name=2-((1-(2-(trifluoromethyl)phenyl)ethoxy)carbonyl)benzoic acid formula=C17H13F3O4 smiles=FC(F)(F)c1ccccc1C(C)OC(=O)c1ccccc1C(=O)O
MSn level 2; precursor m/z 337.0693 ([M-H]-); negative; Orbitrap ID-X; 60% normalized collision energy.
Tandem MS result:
41.003 19 C2HO-
43.018 20 C2H3O-
119.050 7 C8H7O-
145.026 100
147.008 4
189.016 5
